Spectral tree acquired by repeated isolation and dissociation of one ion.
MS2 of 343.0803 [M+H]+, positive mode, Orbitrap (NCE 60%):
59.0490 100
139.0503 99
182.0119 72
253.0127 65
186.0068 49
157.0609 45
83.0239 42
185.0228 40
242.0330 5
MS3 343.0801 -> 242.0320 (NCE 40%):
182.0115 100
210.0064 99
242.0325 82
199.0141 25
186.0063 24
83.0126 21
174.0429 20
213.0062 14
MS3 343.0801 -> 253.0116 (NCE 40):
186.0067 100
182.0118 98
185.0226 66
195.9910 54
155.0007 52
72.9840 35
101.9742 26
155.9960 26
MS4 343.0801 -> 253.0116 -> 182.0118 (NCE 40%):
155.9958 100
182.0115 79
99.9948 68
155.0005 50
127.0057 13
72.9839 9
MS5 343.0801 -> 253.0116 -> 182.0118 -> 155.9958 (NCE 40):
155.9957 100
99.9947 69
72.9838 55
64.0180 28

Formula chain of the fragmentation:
C13H16ClN4O5+ -(C4H10O2)-> C9H6ClN4O3+
- Write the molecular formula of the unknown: C13H15ClN4O5
- Structure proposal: n1cc(OCCOC)c(Cl)c(=O)n1-c1nc(OC)cc(OC)n1
